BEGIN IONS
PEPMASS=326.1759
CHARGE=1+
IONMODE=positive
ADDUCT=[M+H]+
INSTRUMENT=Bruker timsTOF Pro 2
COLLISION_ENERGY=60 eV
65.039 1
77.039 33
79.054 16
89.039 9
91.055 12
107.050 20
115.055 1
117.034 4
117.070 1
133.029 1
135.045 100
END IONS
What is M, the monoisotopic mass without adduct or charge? 325.1678
Which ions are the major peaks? 135.045 C8H7O2+, 107.050 C7H7O+, 77.039 C6H5+
Best-fit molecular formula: C20H23NO3
Rings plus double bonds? 10
Predicted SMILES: O=C(O)c1cccc(CN2CCC(c3ccccc3)C(CO)C2)c1
